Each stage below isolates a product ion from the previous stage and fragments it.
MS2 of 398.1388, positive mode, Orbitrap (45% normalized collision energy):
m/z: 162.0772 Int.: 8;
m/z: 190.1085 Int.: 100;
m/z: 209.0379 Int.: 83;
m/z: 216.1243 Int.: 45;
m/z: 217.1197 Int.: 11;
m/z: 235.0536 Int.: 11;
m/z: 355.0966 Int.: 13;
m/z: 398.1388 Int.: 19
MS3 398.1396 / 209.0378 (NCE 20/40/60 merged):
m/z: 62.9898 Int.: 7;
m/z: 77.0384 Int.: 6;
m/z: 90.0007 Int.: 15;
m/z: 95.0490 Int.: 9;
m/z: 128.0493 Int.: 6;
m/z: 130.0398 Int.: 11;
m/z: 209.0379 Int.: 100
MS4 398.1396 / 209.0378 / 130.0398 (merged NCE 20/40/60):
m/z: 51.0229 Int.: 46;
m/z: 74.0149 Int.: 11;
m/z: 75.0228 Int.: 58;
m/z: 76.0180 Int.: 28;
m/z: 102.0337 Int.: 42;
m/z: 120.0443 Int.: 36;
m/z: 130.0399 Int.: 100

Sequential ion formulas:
C18H20N7O2S+, minus C9H11N5 gives C9H9N2O2S+
adduct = [M+H]+
formula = C18H19N7O2S
smiles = CCn1cnc2c(N3CCN(C4=NS(=O)(=O)c5ccccc54)CC3)ncnc21
